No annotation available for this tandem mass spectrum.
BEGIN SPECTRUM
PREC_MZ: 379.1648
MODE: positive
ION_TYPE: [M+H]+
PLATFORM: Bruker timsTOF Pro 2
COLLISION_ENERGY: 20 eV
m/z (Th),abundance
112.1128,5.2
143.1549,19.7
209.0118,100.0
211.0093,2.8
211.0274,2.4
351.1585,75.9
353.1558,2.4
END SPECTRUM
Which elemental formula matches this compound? C17H23ClN6O2. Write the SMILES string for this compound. COc1cc(-n2cnnn2)c(Cl)cc1C(=O)N(C)CC1CCCN(C)C1. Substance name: 5-chloro-2-methoxy-N-methyl-N-[(1-methylpiperidin-3-yl)methyl]-4-(1H-1,2,3,4-tetrazol-1-yl)benzamide.
